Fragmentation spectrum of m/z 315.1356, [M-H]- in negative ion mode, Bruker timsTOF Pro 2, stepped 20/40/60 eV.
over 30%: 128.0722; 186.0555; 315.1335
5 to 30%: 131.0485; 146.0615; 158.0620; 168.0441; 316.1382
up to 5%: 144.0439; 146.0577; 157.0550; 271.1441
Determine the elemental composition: C17H20N2O4. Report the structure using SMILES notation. O=C(O)C1CCCCN1C(=O)CN1C(=O)CCc2ccccc21.
